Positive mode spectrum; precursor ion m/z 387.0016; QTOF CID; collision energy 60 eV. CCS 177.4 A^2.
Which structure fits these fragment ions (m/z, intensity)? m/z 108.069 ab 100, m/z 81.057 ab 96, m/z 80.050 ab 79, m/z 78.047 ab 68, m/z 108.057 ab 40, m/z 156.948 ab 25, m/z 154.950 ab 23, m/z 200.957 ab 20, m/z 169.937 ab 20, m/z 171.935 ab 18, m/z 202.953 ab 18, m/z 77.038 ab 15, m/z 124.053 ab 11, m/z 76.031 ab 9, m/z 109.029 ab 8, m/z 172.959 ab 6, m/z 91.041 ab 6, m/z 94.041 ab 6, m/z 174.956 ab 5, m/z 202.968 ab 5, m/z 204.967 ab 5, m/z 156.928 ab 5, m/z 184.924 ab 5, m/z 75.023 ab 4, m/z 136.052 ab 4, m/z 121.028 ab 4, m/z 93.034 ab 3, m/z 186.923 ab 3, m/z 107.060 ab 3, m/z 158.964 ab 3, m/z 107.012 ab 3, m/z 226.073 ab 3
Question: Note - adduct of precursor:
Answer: [M+H]+
Question: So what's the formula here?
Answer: C14H15BrN2O4S
Question: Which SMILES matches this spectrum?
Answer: COc1cc(S(=O)(=O)Nc2cccc(C)n2)c(OC)cc1Br
Question: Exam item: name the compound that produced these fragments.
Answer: 4-bromo-2,5-dimethoxy-N-(6-methylpyridin-2-yl)benzene-1-sulfonamide
